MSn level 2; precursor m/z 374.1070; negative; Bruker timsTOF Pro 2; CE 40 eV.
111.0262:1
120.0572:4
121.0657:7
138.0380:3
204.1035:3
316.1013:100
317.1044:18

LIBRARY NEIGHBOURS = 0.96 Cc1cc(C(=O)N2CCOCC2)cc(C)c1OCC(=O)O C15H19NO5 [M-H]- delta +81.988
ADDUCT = [M-H]-
CANDIDATE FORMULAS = C19H21NO5S (+0.6 ppm), C21H18N3O2P (+1.6 ppm), C10H21ClF2N7O2P (-2.2 ppm), C12H15F6N5O2 (+3.4 ppm), C15H21NO10 (-6.0 ppm); 107 CHNOPSFCl formulas within 10 ppm
FORMULA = C19H21NO5S
SMILES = Cc1cc(C(=O)N2CCOC(c3ccsc3)C2)cc(C)c1OCC(=O)O
